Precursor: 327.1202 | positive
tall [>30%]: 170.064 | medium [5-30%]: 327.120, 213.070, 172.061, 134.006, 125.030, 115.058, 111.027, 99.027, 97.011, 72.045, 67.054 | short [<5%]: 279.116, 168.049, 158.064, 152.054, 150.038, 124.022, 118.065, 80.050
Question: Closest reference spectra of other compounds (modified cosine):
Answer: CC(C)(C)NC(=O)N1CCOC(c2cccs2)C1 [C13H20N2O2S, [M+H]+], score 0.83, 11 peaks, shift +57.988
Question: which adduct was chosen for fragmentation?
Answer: [M+H]+
Question: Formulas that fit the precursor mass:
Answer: C15H22N2O2S2 (+2.0 ppm), C12H20F6OS (-3.0 ppm), C12H21ClF2N4S (-4.4 ppm), C10H20FN4O5P (-8.0 ppm); 60 CHNOPSFCl formulas within 10 ppm
Question: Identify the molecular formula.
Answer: C15H22N2O2S2
Question: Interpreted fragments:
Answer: 170.064 C8H12NOS+, 125.030 C6H7NS+, 97.011 C5H5S+
Question: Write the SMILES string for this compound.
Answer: CSC1CCC(NC(=O)N2CCOC(c3cccs3)C2)C1
Question: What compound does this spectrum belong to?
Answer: N-[3-(methylsulfanyl)cyclopentyl]-2-(thiophen-2-yl)morpholine-4-carboxamide
Question: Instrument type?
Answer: Bruker timsTOF Pro 2
Question: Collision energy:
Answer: stepped 20/40/60 eV
Question: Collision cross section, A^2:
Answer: 174.1
